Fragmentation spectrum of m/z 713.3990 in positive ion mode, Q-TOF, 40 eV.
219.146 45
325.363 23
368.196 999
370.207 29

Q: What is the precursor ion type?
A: [2M+Na]+
Q: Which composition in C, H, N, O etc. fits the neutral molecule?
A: C19H27N3O3
Q: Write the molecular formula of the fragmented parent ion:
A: C38H54N6NaO6+
Q: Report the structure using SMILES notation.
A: CC(Oc1cccnc1)C(=O)NC1CCC(C(=O)N2CCCCC2)C1
